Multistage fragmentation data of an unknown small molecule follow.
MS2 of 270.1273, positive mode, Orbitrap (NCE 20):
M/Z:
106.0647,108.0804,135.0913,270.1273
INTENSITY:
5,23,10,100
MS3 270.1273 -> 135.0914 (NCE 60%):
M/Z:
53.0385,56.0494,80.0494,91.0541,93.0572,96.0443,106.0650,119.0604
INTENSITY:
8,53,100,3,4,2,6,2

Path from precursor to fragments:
C12H20N3O2S+ -(C4H9NO2S)-> C8H11N2+
1. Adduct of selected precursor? [M+H]+
2. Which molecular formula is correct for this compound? C12H19N3O2S
3. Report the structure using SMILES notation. CC(c1cccnc1)N(C)S(=O)(=O)N1CCCC1
